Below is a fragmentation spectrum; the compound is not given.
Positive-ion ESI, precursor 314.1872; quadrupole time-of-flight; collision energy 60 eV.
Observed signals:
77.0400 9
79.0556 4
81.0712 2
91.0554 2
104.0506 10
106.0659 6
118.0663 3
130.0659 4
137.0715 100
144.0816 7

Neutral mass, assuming [M+H]+: 314.1872 - 1.0073 = 313.1799 Da.
Of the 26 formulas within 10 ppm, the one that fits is C18H23N3O2 (+2.9 ppm, RDBE 9).
Annotated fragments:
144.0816 C10H10N+, loss of C8H14N2O2
137.0715 C7H9N2O+, loss of C11H15NO
130.0659 C9H8N+, loss of C9H16N2O2
106.0659 C7H8N+, loss of C11H16N2O2
104.0506 C7H6N+, loss of C11H18N2O2
79.0556 C6H7+, loss of C12H17N3O2
77.0400 C6H5+, loss of C12H19N3O2; phenyl
Portions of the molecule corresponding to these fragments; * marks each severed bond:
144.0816 *C1CCN(c2ccccc2)C1
137.0715 *C(=O)c1c(C)nn(C)c1C
130.0659 *CCN(C*)c1ccccc1
79.0556 *c1ccccc1
Correct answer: c1cccc(N2CCC(COC(=O)c3c(C)nn(C)c3C)C2)c1 with formula C18H23N3O2
